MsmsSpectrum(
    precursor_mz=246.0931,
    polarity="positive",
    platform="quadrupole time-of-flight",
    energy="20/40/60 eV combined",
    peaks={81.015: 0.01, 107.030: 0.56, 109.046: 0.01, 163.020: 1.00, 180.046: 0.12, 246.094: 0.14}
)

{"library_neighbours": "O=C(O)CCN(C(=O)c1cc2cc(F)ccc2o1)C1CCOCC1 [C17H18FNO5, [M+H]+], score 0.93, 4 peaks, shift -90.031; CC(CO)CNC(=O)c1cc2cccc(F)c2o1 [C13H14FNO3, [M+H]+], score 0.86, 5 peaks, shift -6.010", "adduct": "[M+H-CH3OH]+", "neutral_mass": "277.1114", "candidate_formulas": "C15H16FNO3 (+2.2 ppm), C9H17FN5O2P (+5.9 ppm), C8H13F2N7O2 (+7.8 ppm); 22 CHNOPSFCl formulas within 10 ppm", "formula": "C15H16FNO3", "smiles": "COC1(CNC(=O)c2cc3cc(F)ccc3o2)CCC1", "name": "5-fluoro-N-[(1-methoxycyclobutyl)methyl]-1-benzofuran-2-carboxamide"}
